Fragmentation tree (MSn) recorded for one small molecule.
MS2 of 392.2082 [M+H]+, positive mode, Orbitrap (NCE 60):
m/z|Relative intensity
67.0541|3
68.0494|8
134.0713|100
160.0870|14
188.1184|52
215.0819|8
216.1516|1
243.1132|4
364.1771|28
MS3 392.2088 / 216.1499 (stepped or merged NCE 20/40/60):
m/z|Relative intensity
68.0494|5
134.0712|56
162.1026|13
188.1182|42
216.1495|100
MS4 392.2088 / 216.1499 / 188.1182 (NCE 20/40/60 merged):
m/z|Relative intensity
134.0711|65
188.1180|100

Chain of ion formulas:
C22H26N5O2+, minus C9H8N2O2 gives C13H18N3+, minus C2H4 gives C11H14N3+
FORMULA: C22H25N5O2
SMILES: O=C1CN(C2CCN(c3cc(C4CCC4)ncn3)CC2)C(=O)N1c1ccccc1
